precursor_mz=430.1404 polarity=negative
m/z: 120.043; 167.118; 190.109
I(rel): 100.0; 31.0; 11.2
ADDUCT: [M+Cl]-
CANDIDATE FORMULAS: C21H24F3NO3 (+0.4 ppm), C19H21N7O3 (+1.0 ppm), C24H26FNOS (-2.3 ppm), C17H31FNO4PS (+3.7 ppm); 45 CHNOPSFCl formulas within 5 ppm
FORMULA: C19H21N7O3
FRAGMENTS: 190.109 C9H12N5-
SMILES: c1(N2CCN(C(=O)Nc3ccc4c(c3)OCCO4)CC2)cnn2c(C)nnc2c1
NAME: N-(2,3-DIHYDRO-1,4-BENZODIOXIN-6-YL)-4-{3-METHYL-[1,2,4]TRIAZOLO[4,3-B]PYRIDAZIN-7-YL}PIPERAZINE-1-CARBOXAMIDE
INSTRUMENT: Orbitrap ID-X
COLLISION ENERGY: NCE 60
